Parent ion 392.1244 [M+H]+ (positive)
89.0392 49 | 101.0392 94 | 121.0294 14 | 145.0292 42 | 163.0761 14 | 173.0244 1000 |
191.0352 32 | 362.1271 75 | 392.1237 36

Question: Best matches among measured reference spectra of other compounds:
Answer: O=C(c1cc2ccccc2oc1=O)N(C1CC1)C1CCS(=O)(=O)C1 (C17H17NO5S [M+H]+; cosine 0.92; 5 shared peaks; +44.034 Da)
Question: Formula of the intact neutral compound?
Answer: C21H17N3O5
Question: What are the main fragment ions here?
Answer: 173.0244 C10H5O3+, 145.0292 C9H5O2+, 101.0392 C8H5+, 89.0392 C7H5+
Question: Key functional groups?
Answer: amide; benzene ring
Question: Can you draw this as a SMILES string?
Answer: c1cc(-c2nonc2NC(=O)c2cc3ccccc3oc2=O)ccc1OCCC
Question: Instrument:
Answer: Bruker timsTOF Pro 2
Question: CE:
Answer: 20/40/60 eV combined
Question: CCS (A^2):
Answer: 195.3
